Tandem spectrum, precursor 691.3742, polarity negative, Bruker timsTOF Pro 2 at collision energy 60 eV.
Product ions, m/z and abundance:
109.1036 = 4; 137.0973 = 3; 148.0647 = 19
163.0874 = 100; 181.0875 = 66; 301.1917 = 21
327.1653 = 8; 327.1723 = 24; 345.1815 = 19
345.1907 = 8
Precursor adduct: [2M-H]-. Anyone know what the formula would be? C19H26N2O4. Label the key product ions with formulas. 327.1723 C19H23N2O3-, 181.0875 C10H13O3-, 163.0874 C9H11N2O-. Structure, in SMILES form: CC(=O)N(C)c1ccc(NC(=O)CC2(C(=O)O)CCCCCC2)cc1.
